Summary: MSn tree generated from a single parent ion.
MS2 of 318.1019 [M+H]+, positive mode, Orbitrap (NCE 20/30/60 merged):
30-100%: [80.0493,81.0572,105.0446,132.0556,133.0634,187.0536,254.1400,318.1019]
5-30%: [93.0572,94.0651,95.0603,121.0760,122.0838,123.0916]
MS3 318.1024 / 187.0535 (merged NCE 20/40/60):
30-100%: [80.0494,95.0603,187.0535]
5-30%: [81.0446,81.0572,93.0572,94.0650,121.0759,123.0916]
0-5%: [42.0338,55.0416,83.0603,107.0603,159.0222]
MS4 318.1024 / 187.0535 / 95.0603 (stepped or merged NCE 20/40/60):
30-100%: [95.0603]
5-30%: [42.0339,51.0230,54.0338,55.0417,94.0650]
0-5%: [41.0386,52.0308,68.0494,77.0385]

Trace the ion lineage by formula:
C14H16N5O2S+, minus C7H5N3 gives C7H11N2O2S+, minus C2H4O2S gives C5H7N2+
Q: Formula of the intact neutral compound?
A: C14H15N5O2S
Q: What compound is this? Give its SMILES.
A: C1CC1c1cc(S(=O)(=O)Nc2cccc3[nH]ncc23)n(C)n1
